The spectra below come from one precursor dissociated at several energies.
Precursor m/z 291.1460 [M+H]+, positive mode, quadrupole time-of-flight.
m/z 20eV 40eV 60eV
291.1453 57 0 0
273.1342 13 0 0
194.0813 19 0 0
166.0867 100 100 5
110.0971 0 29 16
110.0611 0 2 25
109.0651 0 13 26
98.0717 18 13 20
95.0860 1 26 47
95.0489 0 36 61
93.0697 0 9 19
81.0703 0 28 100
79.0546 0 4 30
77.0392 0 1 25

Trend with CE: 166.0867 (C9H12NO2+) dominant early, 81.0703 (C6H9+) dominant late.
For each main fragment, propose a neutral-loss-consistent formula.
273.1342 C14H17N4O2+, 194.0813 C10H12NO3+, 166.0867 C9H12NO2+, 110.0971 C7H12N+, 110.0611 C6H8NO+, 109.0651 C7H9O+, 98.0717 C4H8N3+, 95.0860 C7H11+
Identify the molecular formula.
C14H18N4O3
Canonical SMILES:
N1(CC(=O)Nc2ccn(C)n2)C(=O)C2CCCCC2C1=O
